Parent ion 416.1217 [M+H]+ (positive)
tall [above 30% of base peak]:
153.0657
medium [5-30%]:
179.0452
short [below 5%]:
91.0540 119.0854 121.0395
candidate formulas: C21H16F3N3O3 (+0.1 ppm), C12H23Cl2N7O5 (+1.6 ppm), C12H19F2N5O9 (-1.6 ppm), C14H22FNO12 (+4.4 ppm); 99 CHNOPSFCl formulas within 5 ppm
formula: C21H16F3N3O3
smiles: c1cc(NC(=O)NC(=O)c2cnccc2OC)cc(C(F)(F)F)c1-c1ccccc1
name: S1P1 Agonist III
instrument: Orbitrap ID-X
collision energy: NCE 30%
